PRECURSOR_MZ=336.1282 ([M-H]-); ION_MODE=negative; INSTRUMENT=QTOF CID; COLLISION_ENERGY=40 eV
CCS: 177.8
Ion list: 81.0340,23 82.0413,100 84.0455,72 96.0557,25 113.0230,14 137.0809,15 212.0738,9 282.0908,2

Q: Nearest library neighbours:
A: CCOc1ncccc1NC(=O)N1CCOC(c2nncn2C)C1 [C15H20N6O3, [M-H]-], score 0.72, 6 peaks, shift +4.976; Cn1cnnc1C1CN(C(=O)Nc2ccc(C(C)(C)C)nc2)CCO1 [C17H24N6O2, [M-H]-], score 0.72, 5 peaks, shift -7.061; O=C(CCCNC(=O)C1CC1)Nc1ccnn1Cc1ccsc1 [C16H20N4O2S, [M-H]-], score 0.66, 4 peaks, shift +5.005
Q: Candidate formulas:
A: C15H17F2N5O2 (+1.3 ppm), C13H23NO9 (-5.4 ppm), C10H20FN7O3S (+6.6 ppm); 50 CHNOPSFCl formulas within 10 ppm
Q: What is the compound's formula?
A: C15H17F2N5O2
Q: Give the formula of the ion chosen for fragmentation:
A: C15H16F2N5O2-
Q: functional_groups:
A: urea; benzene ring; morpholine; aryl fluoride
Q: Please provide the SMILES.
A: C(=O)(NCc1ccc(F)c(F)c1)N1CCOC(c2nncn2C)C1
